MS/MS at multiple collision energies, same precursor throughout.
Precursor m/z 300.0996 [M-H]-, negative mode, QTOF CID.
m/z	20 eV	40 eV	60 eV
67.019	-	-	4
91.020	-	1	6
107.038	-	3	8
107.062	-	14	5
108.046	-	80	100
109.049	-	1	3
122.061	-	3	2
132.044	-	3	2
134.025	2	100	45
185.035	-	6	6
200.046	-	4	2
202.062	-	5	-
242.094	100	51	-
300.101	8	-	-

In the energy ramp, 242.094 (C13H12N3O2-) starts as the base peak and 108.046 (C6H6NO-) ends as it.
What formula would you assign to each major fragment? 242.094 C13H12N3O2-; 134.025 C7H4NO2-; 108.046 C6H6NO-; 107.062 C6H7N2-
Molecular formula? C15H15N3O4
Compound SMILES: O=C(O)COc1cccc(NC(=O)c2cnn(C3CC3)c2)c1
